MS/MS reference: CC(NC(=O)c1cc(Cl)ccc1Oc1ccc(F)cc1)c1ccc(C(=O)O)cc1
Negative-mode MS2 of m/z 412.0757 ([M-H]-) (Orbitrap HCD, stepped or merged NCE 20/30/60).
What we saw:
  Ion m/z Rel. Int.       Ion
 111.0249        93   C6H4FO-
 126.9952       471  C6H4ClO-
 185.0403        29  C12H6FO-
 214.1031        34 C14H13FN-
 219.0011        35
 221.0168       364
 246.9958       101
 256.0525        33 C15H11ClNO-
 259.0395        76
 264.0222        61
 274.0629       621 C15H13ClNO2-
 368.0840       114 C21H16ClFNO2-
 412.0734       999 C22H16ClFNO4-
